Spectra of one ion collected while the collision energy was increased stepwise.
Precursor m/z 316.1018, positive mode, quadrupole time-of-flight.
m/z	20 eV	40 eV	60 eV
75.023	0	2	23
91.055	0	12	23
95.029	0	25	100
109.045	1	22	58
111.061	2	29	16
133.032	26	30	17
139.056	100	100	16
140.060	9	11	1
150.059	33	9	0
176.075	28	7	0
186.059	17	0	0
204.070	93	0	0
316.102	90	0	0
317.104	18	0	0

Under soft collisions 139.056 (C8H8FO+) leads; under hard collisions 95.029 (C6H4F+) leads.
{"adduct": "[M+H]+", "fragments": "186.059 C8H12NO2S+, 176.075 C7H14NO2S+, 150.059 C5H12NO2S+, 139.056 C8H8FO+, 133.032 C5H9O2S+, 111.061 C7H8F+, 109.045 C7H6F+, 95.029 C6H4F+", "formula": "C14H18FNO4S", "smiles": "CC(Oc1cccc(F)c1)C(=O)NCC1CCS(=O)(=O)C1"}
